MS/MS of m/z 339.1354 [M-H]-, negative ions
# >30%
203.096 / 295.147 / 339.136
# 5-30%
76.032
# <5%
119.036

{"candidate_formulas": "C19H20N2O4 (+1.1 ppm), C15H26ClFO5 (-7.7 ppm), C17H19F3N2O2 (+8.3 ppm); 62 CHNOPSFCl formulas within 10 ppm", "formula": "C19H20N2O4", "neutral_losses": "CO2 (carbon dioxide) to 295.147", "smiles": "O=C(O)c1ccc(C(=O)N(Cc2ccncc2)CC2CCCO2)cc1", "instrument": "Bruker timsTOF Pro 2", "collision_energy": "20/40/60 eV combined", "ccs": "193.7"}
